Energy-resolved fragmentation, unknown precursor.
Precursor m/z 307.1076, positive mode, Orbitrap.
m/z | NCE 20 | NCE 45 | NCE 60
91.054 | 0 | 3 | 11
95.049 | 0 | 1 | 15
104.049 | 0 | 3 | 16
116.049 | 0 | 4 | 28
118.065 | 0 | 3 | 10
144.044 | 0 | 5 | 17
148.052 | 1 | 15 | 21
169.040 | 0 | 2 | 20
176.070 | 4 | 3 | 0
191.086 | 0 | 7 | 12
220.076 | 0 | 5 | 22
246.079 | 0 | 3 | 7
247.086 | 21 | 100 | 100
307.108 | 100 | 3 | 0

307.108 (C18H15N2O3+) dominates at low energy and 247.086 (C16H11N2O+) at high energy.
ADDUCT: [M+H]+
FORMULA: C18H14N2O3
SMILES: COC(=O)Cn1nc(-c2ccccc2)c2oc3ccccc3c21
